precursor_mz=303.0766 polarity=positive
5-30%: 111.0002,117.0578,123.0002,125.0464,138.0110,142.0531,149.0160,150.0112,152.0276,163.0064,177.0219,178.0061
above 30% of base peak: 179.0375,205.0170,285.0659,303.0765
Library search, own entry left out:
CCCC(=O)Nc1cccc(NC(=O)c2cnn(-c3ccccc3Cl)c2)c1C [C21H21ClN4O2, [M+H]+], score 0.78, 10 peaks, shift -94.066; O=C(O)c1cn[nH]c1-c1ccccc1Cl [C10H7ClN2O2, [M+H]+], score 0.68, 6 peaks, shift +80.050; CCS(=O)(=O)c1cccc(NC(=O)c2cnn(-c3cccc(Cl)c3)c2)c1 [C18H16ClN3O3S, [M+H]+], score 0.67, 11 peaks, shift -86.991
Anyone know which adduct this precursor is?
[M+H]+
Formula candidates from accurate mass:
C10H20ClFN2OS2 (+1.2 ppm), C16H12F2N2S (+1.3 ppm), C13H11ClN6O (+3.4 ppm), C8H16FN2O7P (+4.7 ppm); 63 CHNOPSFCl formulas within 10 ppm
Formula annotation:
C13H11ClN6O
Proposed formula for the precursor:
C13H12ClN6O+
Fragment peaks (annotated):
285.0659 C13H10ClN6+; 205.0170 C10H6ClN2O+; 179.0375 C9H8ClN2+; 125.0464 C4H5N4O+; 111.0002 C6H4Cl+
Please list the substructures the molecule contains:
amide; benzene ring; pyrazole; aryl chloride
Connectivity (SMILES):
Cn1cnc(NC(=O)c2cnn(-c3ccc(Cl)cc3)c2)n1
MS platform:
Bruker timsTOF Pro 2
Collision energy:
stepped 20/40/60 eV
